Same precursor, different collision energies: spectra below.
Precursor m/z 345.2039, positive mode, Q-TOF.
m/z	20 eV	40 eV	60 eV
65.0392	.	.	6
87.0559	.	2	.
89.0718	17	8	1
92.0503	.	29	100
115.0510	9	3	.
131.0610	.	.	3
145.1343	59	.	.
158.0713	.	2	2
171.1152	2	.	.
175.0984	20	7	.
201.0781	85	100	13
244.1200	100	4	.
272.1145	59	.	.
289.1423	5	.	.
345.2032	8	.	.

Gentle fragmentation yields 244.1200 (C12H14N5O+) as the main ion, while stronger fragmentation makes 92.0503 (C6H6N+) the main ion.
Q: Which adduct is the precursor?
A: [M+H]+
Q: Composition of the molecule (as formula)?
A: C17H24N6O2
Q: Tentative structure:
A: CC(NC(=O)Nc1cnn(Cc2ccccn2)c1)C(=O)NC(C)(C)C
